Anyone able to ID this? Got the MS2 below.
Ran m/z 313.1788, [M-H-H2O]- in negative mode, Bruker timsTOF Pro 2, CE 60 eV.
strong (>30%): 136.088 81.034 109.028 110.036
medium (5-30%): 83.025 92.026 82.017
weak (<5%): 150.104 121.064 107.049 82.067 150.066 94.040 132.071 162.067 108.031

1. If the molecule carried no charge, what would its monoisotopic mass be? 332.1961
2. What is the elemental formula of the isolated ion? C16H21N6O-
3. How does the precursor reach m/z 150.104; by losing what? C8H9N3O
4. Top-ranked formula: C16H24N6O2
5. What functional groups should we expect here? amide; tertiary amine; morpholine; imidazole; pyrazole
6. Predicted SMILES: c1cn(C)c(C2C(CNC(=O)Cn3cccn3)OCCN2CC)n1
7. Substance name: N-{[(2S,3S)-4-ethyl-3-(1-methyl-1H-imidazol-2-yl)morpholin-2-yl]methyl}-2-(1H-pyrazol-1-yl)acetamide
